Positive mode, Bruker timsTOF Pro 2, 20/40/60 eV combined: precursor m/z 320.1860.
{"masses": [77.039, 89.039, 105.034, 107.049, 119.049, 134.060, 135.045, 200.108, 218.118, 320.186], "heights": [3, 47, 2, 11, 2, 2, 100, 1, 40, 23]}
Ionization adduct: [M+H]+
Formula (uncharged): C18H25NO4
Give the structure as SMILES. c1cc(CO)cc(C(=O)N2CCC(OCC3CCCO3)CC2)c1
